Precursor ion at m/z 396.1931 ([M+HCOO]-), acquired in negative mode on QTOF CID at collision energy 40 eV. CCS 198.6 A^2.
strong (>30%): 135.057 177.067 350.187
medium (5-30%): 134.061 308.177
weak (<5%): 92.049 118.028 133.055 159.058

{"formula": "C21H25N3O2", "smiles": "CC(=O)Nc1cccc(C(=O)NCc2ccccc2CN2CCCC2)c1"}
